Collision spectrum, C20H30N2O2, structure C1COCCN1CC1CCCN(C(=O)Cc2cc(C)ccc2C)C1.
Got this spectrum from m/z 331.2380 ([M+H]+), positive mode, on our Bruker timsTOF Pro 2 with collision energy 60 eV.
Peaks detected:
{70.065, 3} [C4H8N+] {77.039, 4} [C6H5+] {79.054, 2} [C6H7+] {91.055, 22} [C7H7+] {93.071, 3} [C7H9+] {98.097, 19} [C6H12N+] {100.076, 26} [C5H10NO+] {103.055, 4} [C8H7+] {104.062, 5} [C8H8+] {117.070, 7} [C9H9+] {119.086, 100} [C9H11+]
